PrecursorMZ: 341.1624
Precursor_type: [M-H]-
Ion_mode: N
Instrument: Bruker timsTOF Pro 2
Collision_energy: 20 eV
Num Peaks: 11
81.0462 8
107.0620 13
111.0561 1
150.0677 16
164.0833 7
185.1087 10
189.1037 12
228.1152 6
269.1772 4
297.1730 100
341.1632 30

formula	C18H22N4O3
neutral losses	CO2 (carbon dioxide) to 297.1730
groups	carboxylic acid; amide; aniline nitrogen; benzene ring; piperazine; pyrazole
smiles	Cc1ccc(N2CCN(C(=O)c3cc(C(=O)O)nn3C)CC2)c(C)c1
name	5-[4-(2,4-dimethylphenyl)piperazine-1-carbonyl]-1-methyl-1H-pyrazole-3-carboxylic acid
